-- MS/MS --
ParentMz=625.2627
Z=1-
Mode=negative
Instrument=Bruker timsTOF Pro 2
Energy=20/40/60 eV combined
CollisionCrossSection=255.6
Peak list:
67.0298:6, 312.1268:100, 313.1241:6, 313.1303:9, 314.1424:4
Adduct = [2M-H]-
Neutral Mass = 313.1339
Formula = C16H16FN5O
Smiles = N#Cc1ccc(N2CCCC(NC(=O)c3cn[nH]c3)C2)c(F)c1
